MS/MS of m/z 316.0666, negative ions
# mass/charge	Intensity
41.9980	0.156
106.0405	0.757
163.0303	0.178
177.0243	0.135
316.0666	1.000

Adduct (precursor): [M-H]-. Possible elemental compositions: C18H17Cl2N (+0.2 ppm), C14H12FN5OS (-2.5 ppm), C9H21ClN3O3PS (+2.8 ppm); 26 CHNOPSFCl formulas within 5 ppm. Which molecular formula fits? C14H12FN5OS. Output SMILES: Cc1cc(N)nc(SCc2nnc(-c3ccc(F)cc3)o2)n1. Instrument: Orbitrap ID-X. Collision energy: NCE 20.
